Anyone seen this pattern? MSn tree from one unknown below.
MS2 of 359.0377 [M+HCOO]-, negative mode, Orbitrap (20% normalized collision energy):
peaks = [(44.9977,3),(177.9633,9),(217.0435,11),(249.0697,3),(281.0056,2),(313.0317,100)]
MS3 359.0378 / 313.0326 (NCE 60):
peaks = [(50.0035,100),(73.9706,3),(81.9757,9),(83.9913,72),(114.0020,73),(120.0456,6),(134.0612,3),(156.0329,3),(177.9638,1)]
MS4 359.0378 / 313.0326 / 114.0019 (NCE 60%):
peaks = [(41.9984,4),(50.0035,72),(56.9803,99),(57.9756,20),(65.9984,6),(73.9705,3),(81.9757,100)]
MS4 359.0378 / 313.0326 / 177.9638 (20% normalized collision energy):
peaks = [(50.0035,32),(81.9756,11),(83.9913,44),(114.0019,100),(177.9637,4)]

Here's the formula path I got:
C13H15N2O6S2-, minus CH2O2 gives C12H13N2O4S2-, minus C8H9NO3S gives C4H4NOS-
C13H15N2O6S2-, minus CH2O2 gives C12H13N2O4S2-, minus C8H9NO gives C4H4NO3S2-
- What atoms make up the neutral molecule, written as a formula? C12H14N2O4S2
- Putative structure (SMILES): CCN(c1cccc(O)c1)S(=O)(=O)c1csnc1OC
